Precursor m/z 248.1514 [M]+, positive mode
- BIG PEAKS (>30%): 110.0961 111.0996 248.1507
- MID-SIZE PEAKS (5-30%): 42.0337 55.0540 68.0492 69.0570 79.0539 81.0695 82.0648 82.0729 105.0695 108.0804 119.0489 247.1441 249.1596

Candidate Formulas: C14H20N2O2 (-2.1 ppm), C7H17FN8O (+4.1 ppm), C7H20N8S (-4.9 ppm); 4 CHNOPSFCl formulas within 5 ppm
Formula: C14H20N2O2
Groups: carboxylic acid, tertiary amine, piperidine
Smiles: Cc1cc(C(=O)O)c(C)n1C1CN2CCC1CC2
Instrument: Orbitrap ID-X
Collision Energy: merged NCE 20/30/60
